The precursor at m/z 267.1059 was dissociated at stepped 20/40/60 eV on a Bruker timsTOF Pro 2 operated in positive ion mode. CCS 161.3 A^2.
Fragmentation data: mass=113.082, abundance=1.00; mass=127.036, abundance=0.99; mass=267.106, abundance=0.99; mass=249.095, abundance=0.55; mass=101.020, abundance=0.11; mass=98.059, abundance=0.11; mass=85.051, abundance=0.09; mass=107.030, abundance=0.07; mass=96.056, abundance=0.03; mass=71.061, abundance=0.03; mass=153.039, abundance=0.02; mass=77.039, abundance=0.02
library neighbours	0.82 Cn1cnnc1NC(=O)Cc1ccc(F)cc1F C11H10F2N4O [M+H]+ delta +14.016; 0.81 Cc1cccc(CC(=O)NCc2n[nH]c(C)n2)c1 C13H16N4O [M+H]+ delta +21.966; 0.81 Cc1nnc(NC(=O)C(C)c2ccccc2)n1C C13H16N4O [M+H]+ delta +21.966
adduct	[M+H]+
candidate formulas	C12H12F2N4O (+2.7 ppm), C10H17F2N2O2P (-3.6 ppm), C10H18O8 (-5.8 ppm); 19 CHNOPSFCl formulas within 10 ppm
formula	C12H12F2N4O
fragments	249.095 C12H11F2N4+, 127.036 C7H5F2+, 113.082 C4H9N4+, 107.030 C7H4F+, 85.051 C2H5N4+
neutral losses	H2O (water) to 249.095
groups	amide; benzene ring; aryl fluoride
smiles	N(C(=O)Cc1cccc(F)c1F)c1nc(CC)n[nH]1
